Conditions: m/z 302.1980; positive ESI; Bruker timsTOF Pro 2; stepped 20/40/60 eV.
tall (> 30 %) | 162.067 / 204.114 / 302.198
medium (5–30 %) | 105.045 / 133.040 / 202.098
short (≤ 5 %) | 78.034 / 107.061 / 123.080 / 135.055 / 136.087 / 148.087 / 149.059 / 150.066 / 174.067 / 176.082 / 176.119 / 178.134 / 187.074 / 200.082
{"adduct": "[M+H]+", "formula": "C16H23N5O", "smiles": "CCC(CC#N)NC(=O)Nc1ccc(N2CCCC2)nc1C"}
